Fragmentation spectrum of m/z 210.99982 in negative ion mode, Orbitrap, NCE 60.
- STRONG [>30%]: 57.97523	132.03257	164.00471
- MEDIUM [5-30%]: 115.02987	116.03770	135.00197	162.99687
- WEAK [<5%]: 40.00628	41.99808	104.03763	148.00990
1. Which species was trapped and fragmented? [M-H]-
2. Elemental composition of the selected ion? C8H7N2OS2-
3. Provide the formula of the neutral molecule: C8H8N2OS2
4. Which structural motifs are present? aniline nitrogen, thioether, benzene ring
5. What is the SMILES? CSC1=N[S+]([O-])c2ccccc2N1
